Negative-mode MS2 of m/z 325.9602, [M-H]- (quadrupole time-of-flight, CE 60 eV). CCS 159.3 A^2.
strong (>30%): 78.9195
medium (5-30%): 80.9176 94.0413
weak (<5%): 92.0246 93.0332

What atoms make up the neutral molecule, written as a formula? C11H10BrN3O2S
Which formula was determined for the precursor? C11H9BrN3O2S-
Assign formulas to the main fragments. 94.0413 C4H4N3-; 92.0246 C4H2N3-; 78.9195 Br-
Notable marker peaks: 78.9195 = bromide
Which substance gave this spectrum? 4-bromo-2-methyl-N-(pyrazin-2-yl)benzene-1-sulfonamide
Assigned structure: Cc1cc(Br)ccc1S(=O)(=O)Nc1cnccn1
